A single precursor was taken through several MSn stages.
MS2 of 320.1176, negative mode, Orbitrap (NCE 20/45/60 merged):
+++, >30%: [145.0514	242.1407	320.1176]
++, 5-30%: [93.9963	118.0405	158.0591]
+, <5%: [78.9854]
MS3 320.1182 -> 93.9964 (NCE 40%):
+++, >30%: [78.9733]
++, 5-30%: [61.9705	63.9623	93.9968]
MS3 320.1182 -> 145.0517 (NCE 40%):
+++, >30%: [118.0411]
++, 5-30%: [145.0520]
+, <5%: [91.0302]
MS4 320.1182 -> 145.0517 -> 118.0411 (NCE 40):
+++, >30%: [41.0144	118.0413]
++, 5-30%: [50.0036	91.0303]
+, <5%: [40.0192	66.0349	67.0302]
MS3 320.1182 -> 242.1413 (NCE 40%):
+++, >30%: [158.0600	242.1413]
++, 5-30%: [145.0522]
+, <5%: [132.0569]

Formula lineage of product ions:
C14H18N5O2S- -(C13H14N4)-> CH4NO2S-
C14H18N5O2S- -(C7H13NO2S)-> C7H5N4- -(CHN)-> C6H4N3-
C14H18N5O2S- -(CH2O2S)-> C13H16N5-
Adduct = [M-H]-
Formula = C14H19N5O2S
Smiles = CS(=O)(=O)N1CCC(CNc2ncnc3cnccc23)CC1
